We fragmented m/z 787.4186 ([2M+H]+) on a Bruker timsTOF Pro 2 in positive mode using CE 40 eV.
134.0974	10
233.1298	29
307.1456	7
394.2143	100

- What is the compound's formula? C23H27N3O3
- Fragment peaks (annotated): 394.2143 C23H28N3O3+, 233.1298 C13H17N2O2+, 134.0974 C9H12N+
- Report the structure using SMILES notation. Cc1c(NCC(=O)N2c3ccccc3CC2C)cccc1C(=O)N1CCOCC1
